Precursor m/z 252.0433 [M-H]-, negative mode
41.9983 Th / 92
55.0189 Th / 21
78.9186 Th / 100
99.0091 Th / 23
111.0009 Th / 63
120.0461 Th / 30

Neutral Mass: 253.0506
Formula: C12H12ClNO3
Rdbe: 7
Instrument: Orbitrap ID-X
Collision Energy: 60% (normalized)
